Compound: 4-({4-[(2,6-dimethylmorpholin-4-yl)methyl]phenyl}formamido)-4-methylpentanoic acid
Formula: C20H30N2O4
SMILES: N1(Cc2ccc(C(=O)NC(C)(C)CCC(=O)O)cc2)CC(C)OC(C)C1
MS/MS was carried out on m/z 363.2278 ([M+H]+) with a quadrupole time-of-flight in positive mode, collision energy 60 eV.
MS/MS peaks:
> 30 % | 106.066
5–30 % | 77.039 90.047 118.042 134.060
≤ 5 % | 79.055 89.039 107.050
